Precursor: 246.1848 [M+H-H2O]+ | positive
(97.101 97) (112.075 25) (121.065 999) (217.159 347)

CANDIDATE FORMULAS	C11H26ClN5 (+1.6 ppm), C16H25NO2 (-1.7 ppm), C9H22FN7O (+4.2 ppm), C9H25N7S (-4.3 ppm)
FORMULA	C16H25NO2
FRAGMENTS	217.159 C15H21O+, 121.065 C8H9O+, 97.101 C7H13+
CLASS	Benzenoids / Phenol ethers
GROUPS	alcohol, primary amine, benzene ring
NAME	Emixustat
SMILES	NCCC(O)c1cccc(OCC2CCCCC2)c1
INSTRUMENT	Orbitrap ID-X
COLLISION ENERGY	NCE 20
